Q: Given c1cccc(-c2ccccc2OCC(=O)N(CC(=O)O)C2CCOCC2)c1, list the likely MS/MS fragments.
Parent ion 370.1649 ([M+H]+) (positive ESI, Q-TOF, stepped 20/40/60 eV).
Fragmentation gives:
85.066 121 = C5H9O+; 129.071 91; 153.071 213 = C12H9+; 154.078 121 = C12H10+; 155.086 1000 = C12H11+; 165.071 664 = C13H9+; 183.081 914 = C13H11O+; 195.081 292 = C14H11O+; 240.103 291 = C15H14NO2+; 268.097 136 = C16H14NO3+; 286.108 934 = C16H16NO4+; 370.167 205 = C21H24NO5+
